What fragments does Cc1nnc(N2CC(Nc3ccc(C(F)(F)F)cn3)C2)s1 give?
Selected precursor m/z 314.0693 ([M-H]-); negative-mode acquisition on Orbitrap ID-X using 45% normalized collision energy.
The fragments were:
57.9751 (50), 99.0017 (46, C3H3N2S-), 114.0128 (26, C3H4N3S-), 134.0217 (13), 140.0287 (13, C5H6N3S-), 147.0362 (13, C8H4FN2-), 154.9970 (14), 160.0372 (37, C7H5F3N-), 161.0324 (42, C6H4F3N2-), 167.0422 (21, C8H5F2N2-), 187.0480 (100, C8H6F3N2-)
